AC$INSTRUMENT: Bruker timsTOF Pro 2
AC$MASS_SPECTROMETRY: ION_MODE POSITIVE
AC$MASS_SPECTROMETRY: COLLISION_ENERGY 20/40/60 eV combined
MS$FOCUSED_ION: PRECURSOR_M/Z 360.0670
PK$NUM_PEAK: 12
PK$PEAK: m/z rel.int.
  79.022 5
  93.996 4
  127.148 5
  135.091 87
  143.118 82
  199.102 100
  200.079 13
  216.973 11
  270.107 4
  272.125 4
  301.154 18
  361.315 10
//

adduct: [M+H]+
formula: C15H18ClNO5S
precursor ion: C15H19ClNO5S+
fragments: 216.973 C8H6ClO3S+
smiles: CS(=O)(=O)c1ccc(Cl)c(C(=O)NC2CCC(C(=O)O)CC2)c1
name: 4-(2-chloro-5-methanesulfonylbenzamido)cyclohexane-1-carboxylic acid
